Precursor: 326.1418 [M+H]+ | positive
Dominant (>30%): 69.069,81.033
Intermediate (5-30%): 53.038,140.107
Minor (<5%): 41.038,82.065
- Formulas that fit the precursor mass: C11H21ClF5N3 (+0.3 ppm), C16H23NO4S (-0.8 ppm), C13H21F2NO6 (+2.6 ppm); 19 CHNOPSFCl formulas within 5 ppm
- Give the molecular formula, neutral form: C16H23NO4S
- Write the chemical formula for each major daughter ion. 81.033 C5H5O+, 69.069 C5H9+, 53.038 C4H5+
- Give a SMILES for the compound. O=C(C1CCCC1)N1CCC(S(=O)(=O)Cc2ccco2)CC1
- MS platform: Orbitrap ID-X
- Collision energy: 60% (normalized)
